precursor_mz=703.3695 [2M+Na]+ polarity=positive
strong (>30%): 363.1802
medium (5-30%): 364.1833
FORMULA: C19H24N4O2
FRAGMENTS: 363.1802 C19H24N4NaO2+
INSTRUMENT: Bruker timsTOF Pro 2
COLLISION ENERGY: 20/40/60 eV combined
CCS: 262.6
